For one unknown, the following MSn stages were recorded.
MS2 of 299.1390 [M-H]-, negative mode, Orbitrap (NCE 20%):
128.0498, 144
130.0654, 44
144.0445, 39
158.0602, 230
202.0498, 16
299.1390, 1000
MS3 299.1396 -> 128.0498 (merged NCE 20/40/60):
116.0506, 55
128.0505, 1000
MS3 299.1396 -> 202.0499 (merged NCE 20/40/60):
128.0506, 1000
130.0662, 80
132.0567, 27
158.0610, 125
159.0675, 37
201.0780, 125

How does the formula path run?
C17H19N2O3- -(C8H13NO3)-> C9H6N-
What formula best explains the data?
C17H20N2O3
Translate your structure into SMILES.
C(=O)(NCC1CCOCC1)c1ccnc2ccc(OC)cc12
